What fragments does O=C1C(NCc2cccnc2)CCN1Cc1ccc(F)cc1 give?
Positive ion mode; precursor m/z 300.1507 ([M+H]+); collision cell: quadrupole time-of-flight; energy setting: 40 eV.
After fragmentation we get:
135.0921	71	C8H11N2+
118.0654	30	C8H8N+
109.0452	310	C7H6F+
108.0684	20	C6H8N2+
94.0656	266	C6H8N+
92.0498	999	C6H6N+
80.0501	20
65.0392	39
CCS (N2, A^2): 164.7
